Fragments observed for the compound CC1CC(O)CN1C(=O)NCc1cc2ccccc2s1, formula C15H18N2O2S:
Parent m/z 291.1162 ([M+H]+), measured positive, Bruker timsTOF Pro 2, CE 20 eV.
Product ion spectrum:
strong (>30%): 128.071 [C6H10NO2+]
medium (5-30%): 147.027 [C9H7S+] 157.098 [C7H13N2O2+] 291.117 [C15H19N2O2S+]
weak (<5%): 84.081 [C5H10N+] 86.024 [C3H4NO2+]
CCS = 169.0
